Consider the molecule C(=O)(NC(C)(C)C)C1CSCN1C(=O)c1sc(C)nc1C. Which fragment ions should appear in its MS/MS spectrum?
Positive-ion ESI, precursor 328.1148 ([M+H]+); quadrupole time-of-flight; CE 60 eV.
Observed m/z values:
[
181.044:8 (C8H9N2OS+),
158.027:8,
140.017:66 (C6H6NOS+),
139.034:2 (C6H7N2S+),
127.046:5 (C6H9NS+),
126.037:3 (C6H8NS+),
114.037:22 (C5H8NS+),
113.030:39 (C5H7NS+),
112.022:100 (C5H6NS+),
98.990:3 (C4H3OS+),
88.022:9 (C3H6NS+),
73.012:4 (C3H5S+),
70.996:51 (C3H3S+)
]
Ion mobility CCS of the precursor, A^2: 177.8
